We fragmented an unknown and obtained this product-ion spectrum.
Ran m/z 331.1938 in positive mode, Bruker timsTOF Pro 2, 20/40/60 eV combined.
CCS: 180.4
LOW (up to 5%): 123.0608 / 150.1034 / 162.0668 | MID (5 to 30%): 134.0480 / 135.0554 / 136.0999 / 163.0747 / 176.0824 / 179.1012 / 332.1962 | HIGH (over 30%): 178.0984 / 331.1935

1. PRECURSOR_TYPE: [M+H]+
2. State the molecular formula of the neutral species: C18H23FN4O
3. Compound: 3-{[2-(dimethylamino)pyridin-4-yl]methyl}-1-[1-(2-fluorophenyl)ethyl]-1-methylurea
4. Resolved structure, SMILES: c1(C(C)N(C)C(=O)NCc2ccnc(N(C)C)c2)ccccc1F
